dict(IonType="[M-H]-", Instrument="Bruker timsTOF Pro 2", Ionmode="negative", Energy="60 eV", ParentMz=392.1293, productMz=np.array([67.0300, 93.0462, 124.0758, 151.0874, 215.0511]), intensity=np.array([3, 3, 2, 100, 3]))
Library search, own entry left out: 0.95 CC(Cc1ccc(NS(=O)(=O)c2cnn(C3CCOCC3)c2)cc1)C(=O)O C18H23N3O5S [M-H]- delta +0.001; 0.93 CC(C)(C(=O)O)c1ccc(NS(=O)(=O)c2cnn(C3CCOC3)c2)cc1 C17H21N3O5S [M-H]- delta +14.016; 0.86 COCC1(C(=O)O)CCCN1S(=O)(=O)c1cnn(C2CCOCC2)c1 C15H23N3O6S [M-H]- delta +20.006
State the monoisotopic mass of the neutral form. 393.1358
Candidate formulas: C18H23N3O5S (+1.9 ppm), C15H21F6NO4 (-2.3 ppm), C21H17F2N5O (-9.0 ppm); 128 CHNOPSFCl formulas within 10 ppm
Give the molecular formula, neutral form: C18H23N3O5S
Give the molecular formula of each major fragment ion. 151.0874 C8H11N2O-
Q: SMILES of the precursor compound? CC(C)(C(=O)O)c1ccc(NS(=O)(=O)c2cnn(C3CCOCC3)c2)cc1
Exam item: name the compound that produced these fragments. 2-methyl-2-{4-[1-(oxan-4-yl)-1H-pyrazole-4-sulfonamido]phenyl}propanoic acid
